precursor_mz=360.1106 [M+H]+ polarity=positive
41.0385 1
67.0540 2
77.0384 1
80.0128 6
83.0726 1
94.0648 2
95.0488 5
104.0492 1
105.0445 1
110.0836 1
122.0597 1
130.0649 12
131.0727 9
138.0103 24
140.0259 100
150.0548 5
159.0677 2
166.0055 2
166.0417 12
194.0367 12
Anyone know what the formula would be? C18H18ClN3O3. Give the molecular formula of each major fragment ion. 194.0367 C10H9ClNO+; 166.0417 C9H9ClN+; 140.0259 C7H7ClN+; 138.0103 C7H5ClN+; 130.0649 C9H8N+. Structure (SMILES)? C1CCCc2noc(C(=O)NC3CCN(c4ccccc4Cl)C3=O)c21. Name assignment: N-[1-(2-chlorophenyl)-2-oxopyrrolidin-3-yl]-4,5,6,7-tetrahydro-2,1-benzoxazole-3-carboxamide. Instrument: Orbitrap ID-X. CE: NCE 60.
